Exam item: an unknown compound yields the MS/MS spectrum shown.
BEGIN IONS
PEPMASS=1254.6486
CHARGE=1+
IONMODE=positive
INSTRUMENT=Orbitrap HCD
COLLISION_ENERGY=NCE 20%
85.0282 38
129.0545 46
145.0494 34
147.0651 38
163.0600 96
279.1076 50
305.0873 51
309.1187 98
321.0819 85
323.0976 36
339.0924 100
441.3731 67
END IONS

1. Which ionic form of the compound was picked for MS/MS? [M+NH4]+
2. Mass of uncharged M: 1236.6139
3. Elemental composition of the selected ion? C59H100NO27+
4. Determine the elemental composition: C59H96O27
5. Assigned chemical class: Terpene glycosides
6. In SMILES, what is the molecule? CC1OC(OC2C(OC3C(O)C(C(=O)O)OC(OC4CCC5(C)C(CCC6(C)C5CCC57OCC8(CCC(C)(C)CC85)C(O)CC67C)C4(C)C)C3OC3OC(CO)C(OC4OCC(O)C(O)C4O)C(O)C3O)OC(CO)C(O)C2O)C(O)C(O)C1O
7. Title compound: Primulic acid 2
8. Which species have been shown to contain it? Primula veris
